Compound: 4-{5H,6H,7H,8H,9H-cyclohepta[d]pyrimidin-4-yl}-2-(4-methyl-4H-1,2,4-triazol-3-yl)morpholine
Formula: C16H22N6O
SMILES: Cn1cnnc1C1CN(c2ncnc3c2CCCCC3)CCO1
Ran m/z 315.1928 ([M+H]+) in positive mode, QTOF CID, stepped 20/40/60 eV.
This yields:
HIGH [over 30%] | 190.1349, 315.1947
MID [5 to 30%] | 176.1189, 232.1456
LOW [up to 5%] | 135.0807, 174.1035, 188.1190, 204.1145
CCS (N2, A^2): 167.7
